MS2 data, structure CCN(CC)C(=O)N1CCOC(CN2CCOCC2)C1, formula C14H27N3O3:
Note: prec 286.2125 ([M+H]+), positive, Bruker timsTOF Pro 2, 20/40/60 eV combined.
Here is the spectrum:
[286.213, 100] "C14H28N3O3+", [100.076, 65] "C5H10NO+", [199.145, 31] "C10H19N2O2+", [213.124, 21] "C10H17N2O3+", [72.044, 20] "C3H6NO+"
Collision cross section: 161.9
